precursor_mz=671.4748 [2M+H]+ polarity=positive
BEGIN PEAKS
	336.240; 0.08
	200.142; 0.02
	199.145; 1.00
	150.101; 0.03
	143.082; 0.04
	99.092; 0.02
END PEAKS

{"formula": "C17H29N5O2", "fragments": "336.240 C17H30N5O2+, 199.145 C10H19N2O2+, 143.082 C6H11N2O2+", "groups": "tertiary amine; carbamate; piperazine", "smiles": "CC(C)COC(=O)N1CCN(Cc2nnc(C3CCC3)n2C)CC1", "instrument": "Bruker timsTOF Pro 2", "collision_energy": "60 eV", "ccs": "274.8"}
